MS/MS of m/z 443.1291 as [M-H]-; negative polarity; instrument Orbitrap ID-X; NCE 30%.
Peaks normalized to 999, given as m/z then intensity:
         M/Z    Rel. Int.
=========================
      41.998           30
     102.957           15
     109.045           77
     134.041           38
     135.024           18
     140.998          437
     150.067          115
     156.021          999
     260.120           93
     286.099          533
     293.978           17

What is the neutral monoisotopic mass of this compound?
444.1364
What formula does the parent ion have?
C22H21ClFN4O3-
Annotate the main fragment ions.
150.067 C7H8N3O-; 109.045 C7H6F-
State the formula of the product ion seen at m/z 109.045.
C7H6F-
If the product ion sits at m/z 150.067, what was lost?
C15H13ClFNO2
Any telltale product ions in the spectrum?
41.998 = cyanate
Based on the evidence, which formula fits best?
C22H22ClFN4O3
Degrees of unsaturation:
13
What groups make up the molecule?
methoxy, urea, benzene ring, piperidine, aryl fluoride, aryl chloride
Best-matching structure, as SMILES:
COc1ccc(Cl)cc1NC(=O)N1CCCC(c2nnc(Cc3ccc(F)cc3)o2)C1
